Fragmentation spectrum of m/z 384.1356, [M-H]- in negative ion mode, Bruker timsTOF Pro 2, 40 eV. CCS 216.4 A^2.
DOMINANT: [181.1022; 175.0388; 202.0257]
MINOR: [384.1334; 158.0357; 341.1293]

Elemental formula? C23H19N3O3. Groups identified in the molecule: amide; benzene ring. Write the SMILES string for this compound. CC(C(=O)Nc1cccc(-c2noc(=O)[nH]2)c1)(c1ccccc1)c1ccccc1. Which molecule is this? N-[3-(5-oxo-4,5-dihydro-1,2,4-oxadiazol-3-yl)phenyl]-2,2-diphenylpropanamide.
